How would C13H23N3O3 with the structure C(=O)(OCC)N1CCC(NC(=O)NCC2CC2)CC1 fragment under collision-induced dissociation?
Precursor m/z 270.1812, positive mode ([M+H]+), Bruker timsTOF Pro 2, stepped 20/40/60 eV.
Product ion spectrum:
72.0810: 145
84.0812: 858
112.1126: 127
127.0877: 397
128.0715: 613
153.0665: 92
156.1027: 1000
173.1292: 283
199.1085: 192
270.1811: 833
